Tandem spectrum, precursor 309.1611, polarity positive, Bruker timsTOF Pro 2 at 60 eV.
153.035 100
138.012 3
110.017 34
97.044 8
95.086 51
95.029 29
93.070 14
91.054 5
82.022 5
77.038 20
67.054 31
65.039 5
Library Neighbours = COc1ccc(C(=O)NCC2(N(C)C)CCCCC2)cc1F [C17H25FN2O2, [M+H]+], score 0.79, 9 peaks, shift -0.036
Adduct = [M+H]+
Formula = C16H21FN2O3
Groups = amide; methoxy; benzene ring; aryl fluoride
Smiles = COc1ccc(C(=O)NC2CCCCCC2C(N)=O)c(F)c1
